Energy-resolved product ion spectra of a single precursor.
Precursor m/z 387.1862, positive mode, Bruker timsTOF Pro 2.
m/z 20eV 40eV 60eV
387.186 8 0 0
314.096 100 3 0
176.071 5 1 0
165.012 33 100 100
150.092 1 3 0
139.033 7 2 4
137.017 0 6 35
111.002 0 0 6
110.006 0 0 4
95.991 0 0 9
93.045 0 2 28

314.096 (C16H16N3O2S+) is most intense at low collision energy but is overtaken by 165.012 (C7H5N2OS+) at high collision energy.
How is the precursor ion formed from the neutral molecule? [M+H]+
Elemental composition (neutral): C20H26N4O2S
Compound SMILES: CCN(CC)C(CNC(=O)c1sc2nccn2c1C)c1cccc(OC)c1
